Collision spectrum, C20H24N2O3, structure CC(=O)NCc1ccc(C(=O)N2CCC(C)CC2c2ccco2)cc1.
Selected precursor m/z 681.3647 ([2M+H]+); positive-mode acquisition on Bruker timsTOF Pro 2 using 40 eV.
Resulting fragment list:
strong (>30%): 149.0972 176.0720 273.1606 341.1864
medium (5-30%): 193.0988 221.0923
Collision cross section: 261.9
